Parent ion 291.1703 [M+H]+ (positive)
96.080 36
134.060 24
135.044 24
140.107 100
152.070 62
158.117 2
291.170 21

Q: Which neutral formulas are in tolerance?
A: C16H22N2O3 (-0.1 ppm), C14H24F2N2S (+0.7 ppm), C9H22N8OS (-2.4 ppm), C11H23ClN6O (+2.9 ppm); 7 CHNOPSFCl formulas within 5 ppm
Q: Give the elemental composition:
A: C16H22N2O3
Q: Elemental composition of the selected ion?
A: C16H23N2O3+
Q: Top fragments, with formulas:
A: 152.070 C8H10NO2+; 140.107 C8H14NO+; 96.080 C6H10N+
Q: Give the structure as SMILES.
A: O=C(CCC1CCCNC1)NCc1ccccc1C(=O)O
Q: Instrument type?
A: Orbitrap ID-X
Q: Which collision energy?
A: 30% (normalized)
